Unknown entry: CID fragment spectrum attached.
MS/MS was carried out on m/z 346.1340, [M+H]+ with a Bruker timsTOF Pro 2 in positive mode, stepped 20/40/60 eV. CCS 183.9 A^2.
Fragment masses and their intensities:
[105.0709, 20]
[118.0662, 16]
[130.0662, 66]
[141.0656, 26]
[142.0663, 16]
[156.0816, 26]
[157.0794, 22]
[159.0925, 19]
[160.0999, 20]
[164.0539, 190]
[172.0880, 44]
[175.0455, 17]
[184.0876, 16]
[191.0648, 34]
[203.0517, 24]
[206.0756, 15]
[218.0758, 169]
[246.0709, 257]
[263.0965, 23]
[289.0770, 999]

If [M+H]+ is correct, the neutral compound is 346.1340 - 1.0073 = 345.1267 Da.
formula_candidates=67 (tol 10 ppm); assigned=C16H19N5O2S; error=+2.3 ppm; rdbe=10
Key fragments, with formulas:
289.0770 C13H13N4O2S+, loss of C3H7N
246.0709 C12H12N3OS+, loss of C4H8N2O
218.0758 C11H12N3S+, loss of C5H8N2O2
172.0880 C10H10N3+, loss of C6H10N2O2S
Cleaved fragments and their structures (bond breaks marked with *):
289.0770 *C(=O)NC(=O)CSc1nncn1-c1ccc(C)cc1C
246.0709 *C(=O)CSc1nncn1-c1ccc(C)cc1C
218.0758 *CSc1nncn1-c1ccc(C)cc1C
172.0880 *c1nncn1-c1ccc(C)cc1C
In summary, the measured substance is Cc1ccc(-n2cnnc2SCC(=O)NC(=O)NC2CC2)c(C)c1, of composition C16H19N5O2S.
